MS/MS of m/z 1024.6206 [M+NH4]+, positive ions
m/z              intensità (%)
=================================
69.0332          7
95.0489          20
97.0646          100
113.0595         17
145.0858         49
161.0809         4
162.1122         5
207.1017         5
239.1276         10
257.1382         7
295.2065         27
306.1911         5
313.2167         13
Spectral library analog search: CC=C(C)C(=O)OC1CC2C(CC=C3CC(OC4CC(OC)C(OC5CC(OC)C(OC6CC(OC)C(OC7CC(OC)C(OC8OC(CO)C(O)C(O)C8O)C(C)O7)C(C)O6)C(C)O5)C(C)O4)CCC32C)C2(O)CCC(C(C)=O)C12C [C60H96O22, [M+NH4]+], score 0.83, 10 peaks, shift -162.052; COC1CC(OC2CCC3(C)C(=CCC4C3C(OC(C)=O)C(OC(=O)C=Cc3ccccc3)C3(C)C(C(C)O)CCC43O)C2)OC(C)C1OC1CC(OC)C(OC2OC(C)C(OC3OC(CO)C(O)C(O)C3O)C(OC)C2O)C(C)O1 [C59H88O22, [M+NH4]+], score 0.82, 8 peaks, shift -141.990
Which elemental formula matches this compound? C54H86O17
Compound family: Steroids and steroid derivatives / Steroidal glycosides
Proposed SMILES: CC=C(C)C(=O)OC1CC2C(CC=C3CC(OC4CC(OC)C(OC5CC(OC)C(OC6CC(OC)C(OC7CC(OC)C(O)C(C)O7)C(C)O6)C(C)O5)C(C)O4)CCC32C)C2(O)CCC(C(C)=O)C12C
Anyone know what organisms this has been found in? Hoodia gordonii
Instrument: Orbitrap ID-X
Collision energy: NCE 20
